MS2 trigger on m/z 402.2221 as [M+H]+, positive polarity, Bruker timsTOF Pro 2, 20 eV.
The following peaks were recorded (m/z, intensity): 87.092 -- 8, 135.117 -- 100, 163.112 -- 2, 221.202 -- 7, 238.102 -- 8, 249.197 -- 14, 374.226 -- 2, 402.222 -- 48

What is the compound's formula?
C22H31N3O2S
Name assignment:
4-(adamantane-1-carbonyl)-N-[2-(thiophen-2-yl)ethyl]piperazine-1-carboxamide
Putative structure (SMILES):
O=C(NCCc1cccs1)N1CCN(C(=O)C23CC4CC(CC(C4)C2)C3)CC1
